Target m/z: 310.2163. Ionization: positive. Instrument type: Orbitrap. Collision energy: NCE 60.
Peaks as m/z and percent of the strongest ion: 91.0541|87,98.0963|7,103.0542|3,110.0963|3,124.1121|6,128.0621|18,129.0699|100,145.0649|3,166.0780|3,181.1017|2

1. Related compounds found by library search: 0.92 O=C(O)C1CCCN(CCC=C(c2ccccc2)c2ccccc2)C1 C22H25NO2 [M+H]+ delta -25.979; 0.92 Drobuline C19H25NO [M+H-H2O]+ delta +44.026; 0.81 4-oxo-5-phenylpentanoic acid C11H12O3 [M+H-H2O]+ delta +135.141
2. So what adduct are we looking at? [M+H]+
3. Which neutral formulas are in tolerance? C11H25F2N7O (+0.5 ppm), C21H27NO (-0.8 ppm), C13H29ClFN5 (-1.7 ppm), C14H24FN7 (+4.2 ppm); 7 CHNOPSFCl formulas within 5 ppm
4. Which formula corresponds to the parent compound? C21H27NO
5. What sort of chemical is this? Benzenoids > Benzene and substituted derivatives > Diphenylmethanes
6. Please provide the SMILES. OC(CCCN1CCCCC1)(c1ccccc1)c1ccccc1
7. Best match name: Diphenidol
